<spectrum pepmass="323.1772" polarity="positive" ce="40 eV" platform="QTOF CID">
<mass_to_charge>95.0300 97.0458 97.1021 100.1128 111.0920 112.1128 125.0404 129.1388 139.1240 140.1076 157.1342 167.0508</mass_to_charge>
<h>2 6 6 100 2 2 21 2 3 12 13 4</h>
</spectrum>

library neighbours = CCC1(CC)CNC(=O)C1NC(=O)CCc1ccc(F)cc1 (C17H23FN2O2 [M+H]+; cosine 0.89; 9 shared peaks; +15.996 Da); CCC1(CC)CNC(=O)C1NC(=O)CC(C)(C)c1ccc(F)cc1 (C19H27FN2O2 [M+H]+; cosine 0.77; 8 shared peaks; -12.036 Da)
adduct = [M+H]+
formula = C17H23FN2O3
smiles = c1(F)ccccc1OCCC(=O)NC1C(=O)NCC1(CC)CC
